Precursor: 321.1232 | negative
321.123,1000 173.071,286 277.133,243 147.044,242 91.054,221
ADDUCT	[M-H]-
FORMULA	C19H18N2O3
CLASS	Organic acids and derivatives > Carboxylic acids and derivatives
NAME	EiM08-36796
SMILES	Cn1ccc2cc(C(=O)NC(Cc3ccccc3)C(=O)O)ccc21
INSTRUMENT	Orbitrap ID-X
COLLISION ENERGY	20% (normalized)
